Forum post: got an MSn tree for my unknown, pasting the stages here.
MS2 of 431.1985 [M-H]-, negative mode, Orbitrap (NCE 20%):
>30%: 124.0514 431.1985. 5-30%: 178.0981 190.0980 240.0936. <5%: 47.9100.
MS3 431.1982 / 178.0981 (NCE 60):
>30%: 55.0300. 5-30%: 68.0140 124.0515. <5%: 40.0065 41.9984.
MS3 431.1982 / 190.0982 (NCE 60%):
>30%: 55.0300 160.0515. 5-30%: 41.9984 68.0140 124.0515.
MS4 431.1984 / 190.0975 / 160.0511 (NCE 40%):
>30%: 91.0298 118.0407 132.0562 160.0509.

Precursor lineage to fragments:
C24H24FN6O-, minus C15H12FN3 gives C9H12N3O-
C24H24FN6O-, minus C14H12FN3 gives C10H12N3O-
Q: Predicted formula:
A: C24H25FN6O
Q: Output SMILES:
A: CN(c1nccc(=O)[nH]1)C1CCN(c2nc3ccccc3n2Cc2ccc(F)cc2)CC1
Q: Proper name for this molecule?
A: Mizolastine
